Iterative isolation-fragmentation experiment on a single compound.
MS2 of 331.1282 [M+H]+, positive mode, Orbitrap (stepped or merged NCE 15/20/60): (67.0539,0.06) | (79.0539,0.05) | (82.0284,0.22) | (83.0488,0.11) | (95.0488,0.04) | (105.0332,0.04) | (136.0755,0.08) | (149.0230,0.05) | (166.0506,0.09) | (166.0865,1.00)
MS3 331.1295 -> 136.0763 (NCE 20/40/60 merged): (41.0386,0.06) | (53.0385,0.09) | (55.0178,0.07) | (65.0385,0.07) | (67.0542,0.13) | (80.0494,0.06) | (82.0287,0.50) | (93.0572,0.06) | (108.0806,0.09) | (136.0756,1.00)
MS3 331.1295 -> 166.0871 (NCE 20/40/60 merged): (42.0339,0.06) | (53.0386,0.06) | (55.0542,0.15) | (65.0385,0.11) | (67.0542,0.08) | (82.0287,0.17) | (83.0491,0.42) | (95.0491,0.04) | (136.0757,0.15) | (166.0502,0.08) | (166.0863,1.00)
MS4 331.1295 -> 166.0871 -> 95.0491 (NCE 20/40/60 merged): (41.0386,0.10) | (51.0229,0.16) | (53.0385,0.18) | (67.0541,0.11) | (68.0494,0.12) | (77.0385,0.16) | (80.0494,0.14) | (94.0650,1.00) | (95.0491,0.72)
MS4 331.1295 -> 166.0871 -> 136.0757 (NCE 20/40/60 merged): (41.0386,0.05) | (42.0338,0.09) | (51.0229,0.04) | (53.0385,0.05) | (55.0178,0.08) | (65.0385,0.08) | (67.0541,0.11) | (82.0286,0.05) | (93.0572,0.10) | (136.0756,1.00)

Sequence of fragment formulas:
C17H19N2O5+ -(C9H9NO4)-> C8H10NO+
C17H19N2O5+ -(C8H7NO3)-> C9H12NO2+ -(C3H5NO)-> C6H7O+
C17H19N2O5+ -(C8H7NO3)-> C9H12NO2+ -(CH2O)-> C8H10NO+
1. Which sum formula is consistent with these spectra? C17H18N2O5
2. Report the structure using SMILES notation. Cc1cc(C2(NC(=O)c3cccc(C(=O)O)c3)CCOCC2)on1
